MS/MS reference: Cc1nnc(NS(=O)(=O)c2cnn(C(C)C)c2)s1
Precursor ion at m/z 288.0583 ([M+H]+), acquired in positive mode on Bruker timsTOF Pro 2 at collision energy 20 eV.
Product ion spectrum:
(111.0928 6), (130.9917 18), (173.0391 100), (177.9748 3)
(246.0122 8), (288.0590 65)
